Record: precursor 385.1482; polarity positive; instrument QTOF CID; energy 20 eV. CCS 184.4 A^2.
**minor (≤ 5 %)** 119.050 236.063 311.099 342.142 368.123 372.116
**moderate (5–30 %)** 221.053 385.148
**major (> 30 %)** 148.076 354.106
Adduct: [M+H]+
Formula: C20H18F2N4O2
Smiles: CNC(=O)c1cccc(CNC(=O)c2nn(-c3c(F)cccc3F)cc2C)c1
